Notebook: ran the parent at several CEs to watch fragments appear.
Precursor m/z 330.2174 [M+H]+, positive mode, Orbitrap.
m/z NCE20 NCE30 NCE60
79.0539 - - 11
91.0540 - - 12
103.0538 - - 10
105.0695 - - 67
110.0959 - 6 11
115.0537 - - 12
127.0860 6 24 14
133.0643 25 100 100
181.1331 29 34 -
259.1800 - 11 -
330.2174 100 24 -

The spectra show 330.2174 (C19H28N3O2+) as the strongest signal at low energy, with 133.0643 (C9H9O+) taking its place at high energy.
Peak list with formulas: 259.1800 C16H23N2O+, 181.1331 C10H17N2O+, 133.0643 C9H9O+, 127.0860 C6H11N2O+, 115.0537 C9H7+, 110.0959 C7H12N+, 105.0695 C8H9+, 103.0538 C8H7+. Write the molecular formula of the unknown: C19H27N3O2. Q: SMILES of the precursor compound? CCc1ccccc1C(=O)NC1CCN(C2CCN(C)C2=O)CC1.
